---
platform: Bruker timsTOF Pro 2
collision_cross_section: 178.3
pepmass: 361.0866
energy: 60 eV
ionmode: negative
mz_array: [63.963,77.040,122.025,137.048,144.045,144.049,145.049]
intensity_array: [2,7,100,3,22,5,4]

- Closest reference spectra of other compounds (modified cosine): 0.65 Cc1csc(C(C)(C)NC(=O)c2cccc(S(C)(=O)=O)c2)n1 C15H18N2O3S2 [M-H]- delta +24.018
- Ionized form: [M-H]-
- Formulas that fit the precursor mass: C17H18N2O5S (+0.6 ppm), C15H20FO7P (+2.2 ppm), C13H9F3N10 (-6.9 ppm), C14H14N6O6 (-10.0 ppm); 125 CHNOPSFCl formulas within 10 ppm
- Predicted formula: C17H18N2O5S
- What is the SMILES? COc1ccc(NC(=O)NC2CS(=O)(=O)c3ccccc32)cc1OC
- Any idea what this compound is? 1-(3,4-dimethoxyphenyl)-3-(1,1-dioxo-2,3-dihydro-1lambda6-benzothiophen-3-yl)urea
